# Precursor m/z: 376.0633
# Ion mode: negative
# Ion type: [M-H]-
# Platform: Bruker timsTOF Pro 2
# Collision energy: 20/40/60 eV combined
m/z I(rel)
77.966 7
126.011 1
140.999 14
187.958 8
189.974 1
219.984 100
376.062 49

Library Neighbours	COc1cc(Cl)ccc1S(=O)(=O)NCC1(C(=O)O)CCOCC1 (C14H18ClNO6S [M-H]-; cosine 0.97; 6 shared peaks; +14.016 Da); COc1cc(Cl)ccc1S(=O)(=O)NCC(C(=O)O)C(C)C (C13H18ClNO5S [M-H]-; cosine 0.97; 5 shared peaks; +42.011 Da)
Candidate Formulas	C15H20ClNO6S (+1.6 ppm), C10H14F3N3O9 (+6.3 ppm), C21H13ClFN3O (-6.7 ppm), C14H12F5N5S (-7.4 ppm), C18H14ClF2N3O2 (-9.8 ppm); 148 CHNOPSFCl formulas within 10 ppm
Formula	C15H20ClNO6S
Smiles	COc1cc(Cl)ccc1S(=O)(=O)NCC(C(=O)O)C1CCOCC1
Name	3-(4-chloro-2-methoxybenzenesulfonamido)-2-(oxan-4-yl)propanoic acid
